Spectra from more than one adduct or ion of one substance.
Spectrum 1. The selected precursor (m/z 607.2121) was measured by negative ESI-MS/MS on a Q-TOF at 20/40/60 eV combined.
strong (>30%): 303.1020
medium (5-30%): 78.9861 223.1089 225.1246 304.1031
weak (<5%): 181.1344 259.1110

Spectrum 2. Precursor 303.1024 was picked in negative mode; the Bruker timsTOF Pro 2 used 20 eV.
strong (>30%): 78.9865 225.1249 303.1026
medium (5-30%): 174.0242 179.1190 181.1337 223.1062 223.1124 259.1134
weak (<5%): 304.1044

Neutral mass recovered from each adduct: 304.1097 from 607.2121 as [2M-H]-; 304.1097 from 303.1024 as [M-H]-.
MolecularFormula: C12H20N2O5S
Fragment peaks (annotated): from the [2M-H]- precursor, 303.1020 C12H19N2O5S-; 225.1246 C11H17N2O3-; 223.1089 C11H15N2O3-; 78.9861 CH3O2S-
Structure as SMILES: CS(=O)(=O)N1CCCC1C(=O)N1CCCC(C(=O)O)C1
